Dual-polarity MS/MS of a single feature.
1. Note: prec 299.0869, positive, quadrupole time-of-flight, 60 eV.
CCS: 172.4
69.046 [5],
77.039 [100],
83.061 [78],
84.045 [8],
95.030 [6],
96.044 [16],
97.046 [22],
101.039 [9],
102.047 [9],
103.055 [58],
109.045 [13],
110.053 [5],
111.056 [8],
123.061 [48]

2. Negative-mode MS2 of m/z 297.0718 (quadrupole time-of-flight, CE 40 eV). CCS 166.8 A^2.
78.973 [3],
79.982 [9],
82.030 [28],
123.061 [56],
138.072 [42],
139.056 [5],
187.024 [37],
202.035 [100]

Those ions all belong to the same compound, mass 298.0796 from 299.0869 as [M+H]+, 298.0791 from 297.0718 as [M-H]-.
- What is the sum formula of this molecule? C13H15FN2O3S
- Fragment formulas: from the [M-H]- precursor, 202.035 C8H9FNO2S-; 187.024 C8H8FO2S-; 123.061 C8H8F-; 82.030 C4H4NO-; 79.982 H2NO2S-
- Elucidated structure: Cc1cc(S(=O)(=O)NCc2ocnc2C)cc(C)c1F
